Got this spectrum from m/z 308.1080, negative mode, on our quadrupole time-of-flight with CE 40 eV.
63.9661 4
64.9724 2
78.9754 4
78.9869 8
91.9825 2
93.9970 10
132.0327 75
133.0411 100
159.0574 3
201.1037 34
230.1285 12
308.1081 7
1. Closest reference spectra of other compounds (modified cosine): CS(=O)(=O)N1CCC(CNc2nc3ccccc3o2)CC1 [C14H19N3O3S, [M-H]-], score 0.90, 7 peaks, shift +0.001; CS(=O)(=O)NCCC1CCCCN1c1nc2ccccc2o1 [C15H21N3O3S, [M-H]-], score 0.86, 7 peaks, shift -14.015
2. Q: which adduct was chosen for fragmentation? [M-H]-
3. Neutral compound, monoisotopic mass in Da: 309.1147
4. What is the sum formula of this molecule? C14H19N3O3S
5. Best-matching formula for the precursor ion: C14H18N3O3S-
6. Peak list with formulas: 230.1285 C13H16N3O-; 201.1037 C12H13N2O-; 133.0411 C7H5N2O-; 132.0327 C7H4N2O-; 93.9970 CH4NO2S-
7. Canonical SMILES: CS(=O)(=O)NCC1CCCN(c2nc3ccccc3o2)C1
8. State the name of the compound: N-{[1-(1,3-benzoxazol-2-yl)piperidin-3-yl]methyl}methanesulfonamide
